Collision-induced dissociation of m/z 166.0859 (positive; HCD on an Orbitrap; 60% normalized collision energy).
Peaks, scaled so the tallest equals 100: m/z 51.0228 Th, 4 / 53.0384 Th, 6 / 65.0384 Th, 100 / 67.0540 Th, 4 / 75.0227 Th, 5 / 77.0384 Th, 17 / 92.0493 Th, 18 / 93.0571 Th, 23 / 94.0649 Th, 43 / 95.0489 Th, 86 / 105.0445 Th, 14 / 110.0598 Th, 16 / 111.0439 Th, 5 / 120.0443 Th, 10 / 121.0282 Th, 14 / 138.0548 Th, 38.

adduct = [M+H]+
formula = C9H11NO2
smiles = CCOC(=O)c1cccc(N)c1
name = Ethyl 3-aminobenzoate
